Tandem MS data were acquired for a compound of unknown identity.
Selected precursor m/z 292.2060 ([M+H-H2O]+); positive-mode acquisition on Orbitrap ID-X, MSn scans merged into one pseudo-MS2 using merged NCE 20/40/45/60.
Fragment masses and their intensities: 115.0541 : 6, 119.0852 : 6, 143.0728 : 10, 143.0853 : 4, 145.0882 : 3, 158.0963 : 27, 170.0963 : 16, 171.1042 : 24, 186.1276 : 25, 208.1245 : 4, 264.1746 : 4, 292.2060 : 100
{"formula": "C21H27NO", "smiles": "Cc1cc(C)cc(C(O)(c2cc(C)cc(C)c2)C2CCCN2)c1"}
